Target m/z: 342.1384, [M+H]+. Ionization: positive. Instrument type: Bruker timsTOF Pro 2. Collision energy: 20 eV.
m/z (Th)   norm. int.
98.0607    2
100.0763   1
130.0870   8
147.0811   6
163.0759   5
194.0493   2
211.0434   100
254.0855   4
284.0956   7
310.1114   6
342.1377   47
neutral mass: 341.1297
precursor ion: C16H24NO5S+
fragments: 284.0956 C13H18NO4S+; 211.0434 C10H11O3S+; 130.0870 C6H12NO2+
formula: C16H23NO5S
rdbe: 6
groups: methoxy; sulfonamide; benzene ring; morpholine
smiles: COCC1CN(S(=O)(=O)c2ccc3c(c2)CC(C)(C)O3)CCO1
